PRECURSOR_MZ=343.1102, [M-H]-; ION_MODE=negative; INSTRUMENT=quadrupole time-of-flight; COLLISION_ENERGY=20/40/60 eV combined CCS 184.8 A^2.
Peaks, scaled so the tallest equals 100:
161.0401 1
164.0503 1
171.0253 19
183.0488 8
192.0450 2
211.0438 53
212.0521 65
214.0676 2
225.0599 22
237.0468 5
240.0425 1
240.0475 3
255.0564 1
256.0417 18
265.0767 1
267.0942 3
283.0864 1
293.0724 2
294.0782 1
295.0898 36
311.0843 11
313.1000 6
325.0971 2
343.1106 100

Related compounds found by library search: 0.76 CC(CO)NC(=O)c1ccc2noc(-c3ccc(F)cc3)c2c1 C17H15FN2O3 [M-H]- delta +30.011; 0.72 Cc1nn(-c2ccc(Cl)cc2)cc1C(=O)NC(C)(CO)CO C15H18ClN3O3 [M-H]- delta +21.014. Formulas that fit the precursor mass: C18H17FN2O4 (+0.7 ppm), C11H17FN8O2S (-1.3 ppm), C14H22ClN4O2P (+1.7 ppm), C18H17F5O (-7.2 ppm), C13H15F3N6O2 (-9.8 ppm); 83 CHNOPSFCl formulas within 10 ppm. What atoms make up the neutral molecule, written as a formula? C18H17FN2O4. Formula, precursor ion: C18H16FN2O4-. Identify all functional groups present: amide; alcohol; benzene ring; aryl fluoride. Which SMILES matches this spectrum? CC(CO)(CO)NC(=O)c1ccc2noc(-c3ccc(F)cc3)c2c1.
